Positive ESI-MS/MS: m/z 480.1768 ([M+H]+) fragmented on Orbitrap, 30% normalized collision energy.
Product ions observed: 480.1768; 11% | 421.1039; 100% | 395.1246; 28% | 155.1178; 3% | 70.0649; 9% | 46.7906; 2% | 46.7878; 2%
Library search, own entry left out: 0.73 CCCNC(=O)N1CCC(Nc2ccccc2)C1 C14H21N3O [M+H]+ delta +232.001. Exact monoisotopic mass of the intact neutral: 479.1700. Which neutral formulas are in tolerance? C16H27F2N9O2S2 (-0.4 ppm), C23H25ClF3N5O (-0.9 ppm), C16H32Cl2FN5O6 (-3.8 ppm), C16H33NO13S (+4.7 ppm); 137 CHNOPSFCl formulas within 5 ppm. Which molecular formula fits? C23H25ClF3N5O. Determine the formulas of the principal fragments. 421.1039 C20H17ClF3N4O+, 395.1246 C19H19ClF3N4+, 70.0649 C4H8N+. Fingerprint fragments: 70.0649 = pyrrolinium (proline/pyrrolidine immonium). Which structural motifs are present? aniline nitrogen; urea; benzene ring; pyrrolidine; aryl fluoride; aryl chloride. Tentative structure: CC(C)NC(=O)N1CCC(N=C2Nc3cc(F)ccc3N(CC(F)F)c3ccc(Cl)cc32)C1. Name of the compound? NVS-PAK1-1.
